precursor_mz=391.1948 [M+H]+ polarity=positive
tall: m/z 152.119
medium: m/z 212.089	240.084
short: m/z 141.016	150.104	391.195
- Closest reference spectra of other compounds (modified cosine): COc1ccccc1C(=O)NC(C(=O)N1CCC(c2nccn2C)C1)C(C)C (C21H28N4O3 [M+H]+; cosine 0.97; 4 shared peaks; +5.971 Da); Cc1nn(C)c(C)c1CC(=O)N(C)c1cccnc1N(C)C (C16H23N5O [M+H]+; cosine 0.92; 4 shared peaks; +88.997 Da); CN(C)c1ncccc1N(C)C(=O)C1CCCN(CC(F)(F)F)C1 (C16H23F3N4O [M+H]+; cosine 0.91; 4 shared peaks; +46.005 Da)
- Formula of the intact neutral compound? C20H24F2N4O2
- Give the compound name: 2,6-difluoro-N-{3-methyl-1-oxo-1-[4-(1H-pyrazol-5-yl)piperidin-1-yl]butan-2-yl}benzamide
- Top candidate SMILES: CC(C)C(NC(=O)c1c(F)cccc1F)C(=O)N1CCC(c2ccn[nH]2)CC1
- Instrument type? Bruker timsTOF Pro 2
- Which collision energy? 20 eV
- CCS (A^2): 184.9
